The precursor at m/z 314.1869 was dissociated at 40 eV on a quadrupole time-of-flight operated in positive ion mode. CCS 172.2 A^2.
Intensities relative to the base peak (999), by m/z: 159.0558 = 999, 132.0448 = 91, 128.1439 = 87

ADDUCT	[M+H]+
FORMULA	C18H23N3O2
SMILES	CCC1CCCN(C(=O)Cn2ncc3ccccc3c2=O)CC1
NAME	2-[2-(4-ethylazepan-1-yl)-2-oxoethyl]-1,2-dihydrophthalazin-1-one
